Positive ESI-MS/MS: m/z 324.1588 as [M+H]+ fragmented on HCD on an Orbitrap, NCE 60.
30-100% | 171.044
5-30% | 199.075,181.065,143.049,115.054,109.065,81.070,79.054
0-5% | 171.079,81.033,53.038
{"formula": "C20H21NO3", "smiles": "CCOc1ccc2ccccc2c1C(=O)NC(C)Cc1ccoc1"}
